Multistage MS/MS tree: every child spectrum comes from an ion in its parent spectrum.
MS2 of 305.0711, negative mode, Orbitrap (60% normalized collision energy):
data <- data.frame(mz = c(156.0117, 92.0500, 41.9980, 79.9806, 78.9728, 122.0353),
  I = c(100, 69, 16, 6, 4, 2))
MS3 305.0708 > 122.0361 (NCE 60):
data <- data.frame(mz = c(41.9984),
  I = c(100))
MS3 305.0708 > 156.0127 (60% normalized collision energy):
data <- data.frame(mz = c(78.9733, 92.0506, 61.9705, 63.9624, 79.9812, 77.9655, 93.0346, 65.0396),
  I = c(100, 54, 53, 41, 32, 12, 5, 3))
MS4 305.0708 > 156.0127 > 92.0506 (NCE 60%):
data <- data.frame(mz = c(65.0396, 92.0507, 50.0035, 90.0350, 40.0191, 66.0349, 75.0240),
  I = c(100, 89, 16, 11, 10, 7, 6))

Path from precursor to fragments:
C13H13N4O3S- -(C8H9NO2S)-> C5H4N3O-
C13H13N4O3S- -(C7H7N3O)-> C6H6NO2S-
Precursor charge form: [M-H]-. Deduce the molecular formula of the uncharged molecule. C13H14N4O3S. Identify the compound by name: N-{2-[(phenylsulfonyl)amino]ethyl}pyrazine-2-carboxamide. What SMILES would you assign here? O=C(NCCNS(=O)(=O)c1ccccc1)c1cnccn1.
